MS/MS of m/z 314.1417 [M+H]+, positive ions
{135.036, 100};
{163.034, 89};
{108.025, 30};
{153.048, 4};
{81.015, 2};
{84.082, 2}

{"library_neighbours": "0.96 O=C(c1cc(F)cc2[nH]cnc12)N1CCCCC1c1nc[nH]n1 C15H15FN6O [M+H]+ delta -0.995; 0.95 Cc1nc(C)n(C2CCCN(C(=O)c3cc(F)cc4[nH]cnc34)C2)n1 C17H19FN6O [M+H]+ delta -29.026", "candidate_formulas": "C16H16FN5O (+1.7 ppm), C15H20FNO5 (+6.0 ppm), C11H22F2N3O3P (-7.2 ppm), C18H19NO4 (+9.6 ppm), C14H26Cl2FNO (-10.0 ppm); 34 CHNOPSFCl formulas within 10 ppm", "formula": "C16H16FN5O", "fragments": "135.036 C7H4FN2+", "groups": "amide; benzene ring; piperidine; imidazole; aryl fluoride", "smiles": "O=C(c1cc(F)cc2[nH]cnc12)N1CCCC(n2ccnc2)C1", "instrument": "Bruker timsTOF Pro 2", "collision_energy": "60 eV", "ccs": "169.3"}
